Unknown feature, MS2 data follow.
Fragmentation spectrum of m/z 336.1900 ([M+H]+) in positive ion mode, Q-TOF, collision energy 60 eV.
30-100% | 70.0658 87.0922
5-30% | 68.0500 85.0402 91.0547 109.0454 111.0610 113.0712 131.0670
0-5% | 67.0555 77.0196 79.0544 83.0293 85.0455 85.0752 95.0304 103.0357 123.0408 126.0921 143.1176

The [M+H]+ assignment implies a neutral mass of 336.1900 - 1.0073 = 335.1827 Da.
Mass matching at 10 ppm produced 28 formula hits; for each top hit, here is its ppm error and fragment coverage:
C10H22FN9O3 -0.7 ppm, 99%
C15H24F3N3O2 +2.0 ppm, 100%
C15H27F2N3OS -4.7 ppm, 100%
C18H23F2N3O +5.4 ppm, 100%
C11H20F3N9 +10.0 ppm, 100%
C15H24F3N3O2 or C11H20F3N9? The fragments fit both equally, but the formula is C15H24F3N3O2 (+2.0 ppm, RDBE 4).
Can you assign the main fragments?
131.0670 C7H9F2+, loss of C8H16FN3O2
126.0921 C7H12NO+, loss of C8H13F3N2O
113.0712 C5H9N2O+, loss of C10H16F3NO
111.0610 C7H8F+, loss of C8H17F2N3O2
103.0357 C5H5F2+, loss of C10H20FN3O2
87.0922 C4H11N2+, loss of C11H14F3NO2
85.0402 C3H5N2O+, loss of C12H20F3NO
70.0658 C4H8N+, loss of C11H17F3N2O2; pyrrolinium (proline/pyrrolidine immonium)
68.0500 C4H6N+, loss of C11H19F3N2O2
Substructures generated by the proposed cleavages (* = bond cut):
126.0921 *C1CCN(C(=O)CC)C1
87.0922 *NC1CCN(*)C1
70.0658 *C1CCN(*)C1
68.0500 *C1CCN(*)C1
Answer: 3-(1-propanoylpyrrolidin-3-yl)-1-[3-(trifluoromethyl)cyclohexyl]urea; C15H24F3N3O2; CCC(=O)N1CCC(NC(=O)NC2CCCC(C(F)(F)F)C2)C1
